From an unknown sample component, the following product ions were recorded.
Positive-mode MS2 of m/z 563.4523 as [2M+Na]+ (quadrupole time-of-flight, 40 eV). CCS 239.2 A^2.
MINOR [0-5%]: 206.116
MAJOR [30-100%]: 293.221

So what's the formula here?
C15H30N2O2
Putative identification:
3-ethyl-1-[3-(2-hydroxycyclohexyl)propyl]-3-(propan-2-yl)urea
Resolved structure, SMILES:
CCN(C(=O)NCCCC1CCCCC1O)C(C)C
